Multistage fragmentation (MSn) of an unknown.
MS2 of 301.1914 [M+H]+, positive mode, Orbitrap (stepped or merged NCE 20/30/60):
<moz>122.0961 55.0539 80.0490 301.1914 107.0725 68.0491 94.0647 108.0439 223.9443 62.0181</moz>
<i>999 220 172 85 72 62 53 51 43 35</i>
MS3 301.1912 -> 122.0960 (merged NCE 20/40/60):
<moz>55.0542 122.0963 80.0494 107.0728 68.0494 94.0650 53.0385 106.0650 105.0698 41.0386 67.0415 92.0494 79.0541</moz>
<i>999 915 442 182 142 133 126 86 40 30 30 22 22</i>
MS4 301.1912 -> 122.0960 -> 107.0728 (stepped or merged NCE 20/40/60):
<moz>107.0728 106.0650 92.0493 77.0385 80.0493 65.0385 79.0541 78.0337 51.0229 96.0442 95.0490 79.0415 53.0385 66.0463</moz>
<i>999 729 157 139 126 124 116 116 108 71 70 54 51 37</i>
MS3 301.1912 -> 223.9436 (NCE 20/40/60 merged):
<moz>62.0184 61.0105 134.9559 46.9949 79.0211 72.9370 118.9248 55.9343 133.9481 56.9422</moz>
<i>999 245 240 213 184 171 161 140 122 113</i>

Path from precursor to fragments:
C18H25N2O2+ -(C10H13NO2)-> C8H12N+ -(CH3)-> C7H9N+
Anyone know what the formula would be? C18H24N2O2. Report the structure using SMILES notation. CC(C)Oc1ccc(NC(=O)C(C(C)C)n2cccc2)cc1.
